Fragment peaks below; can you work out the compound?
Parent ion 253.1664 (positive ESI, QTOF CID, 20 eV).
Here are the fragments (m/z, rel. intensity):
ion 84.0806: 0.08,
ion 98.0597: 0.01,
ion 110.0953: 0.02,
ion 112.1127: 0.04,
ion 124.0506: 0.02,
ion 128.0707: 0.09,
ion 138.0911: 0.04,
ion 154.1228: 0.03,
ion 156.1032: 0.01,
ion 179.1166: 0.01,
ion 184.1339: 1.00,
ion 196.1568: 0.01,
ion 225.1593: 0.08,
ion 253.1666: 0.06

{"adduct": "[M+H]+", "neutral_mass": "252.1586", "precursor_ion": "C12H21N4O2+", "fragments": "184.1339 C10H18NO2+; 154.1228 C9H16NO+; 138.0911 C8H12NO+; 128.0707 C6H10NO2+; 112.1127 C7H14N+; 84.0806 C5H10N+", "diagnostic_ions": "84.0806 = tetrahydropyridinium (piperidine type)", "formula": "C12H20N4O2", "rdbe": "5", "groups": "amide, piperidine", "name": "1-(4-ethoxypiperidin-1-yl)-3-(1H-1,2,3-triazol-1-yl)propan-1-one", "smiles": "CCOC1CCN(C(=O)CCn2ccnn2)CC1"}
